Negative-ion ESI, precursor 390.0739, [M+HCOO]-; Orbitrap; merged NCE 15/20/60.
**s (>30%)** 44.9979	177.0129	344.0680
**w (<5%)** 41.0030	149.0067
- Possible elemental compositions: C14H14F3N3O2S (-0.5 ppm), C8H14ClF2N7O4 (-2.0 ppm), C10H17ClF5NO4 (-2.7 ppm), C9H18ClFN5O4P (-3.5 ppm), C11H15N5O6S (+4.0 ppm); 47 CHNOPSFCl formulas within 5 ppm
- What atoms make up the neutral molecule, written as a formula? C14H14F3N3O2S
- Can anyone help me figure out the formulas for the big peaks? 344.0680 C14H13F3N3O2S-; 41.0030 C2HO-
- Which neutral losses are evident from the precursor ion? CH2O2 (formic acid from the adduct) to 344.0680
- Determine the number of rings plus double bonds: 8
- Enter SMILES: CC(Cn1nc(-c2cccs2)ccc1=O)C(=O)NCC(F)(F)F
